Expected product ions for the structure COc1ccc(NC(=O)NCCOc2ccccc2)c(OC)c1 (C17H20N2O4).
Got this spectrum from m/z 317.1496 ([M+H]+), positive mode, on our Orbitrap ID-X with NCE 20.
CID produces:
dominant (over 30%) | 154.086 [C8H12NO2+] 138.091 [C8H12NO+]
intermediate (5 to 30%) | 44.049 [C2H6N+]
minor (up to 5%) | 317.151 [C17H21N2O4+] 223.108 [C11H15N2O3+]
